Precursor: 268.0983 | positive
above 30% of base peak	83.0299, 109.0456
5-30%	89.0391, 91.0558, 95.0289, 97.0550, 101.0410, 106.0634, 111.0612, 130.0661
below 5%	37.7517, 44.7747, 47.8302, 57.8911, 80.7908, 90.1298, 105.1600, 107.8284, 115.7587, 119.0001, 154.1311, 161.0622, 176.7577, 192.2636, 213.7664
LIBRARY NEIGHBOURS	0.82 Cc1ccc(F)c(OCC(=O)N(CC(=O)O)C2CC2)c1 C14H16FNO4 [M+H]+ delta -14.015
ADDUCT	[M+H]+
FORMULA	C13H14FNO4
FRAGMENTS	111.0612 C7H8F+; 109.0456 C7H6F+; 95.0289 C6H4F+; 89.0391 C7H5+; 83.0299 C5H4F+
SMILES	Cc1ccc(F)c(OCC(=O)NC2(C(=O)O)CC2)c1
INSTRUMENT	Bruker timsTOF Pro 2
COLLISION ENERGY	60 eV
CCS	156.7
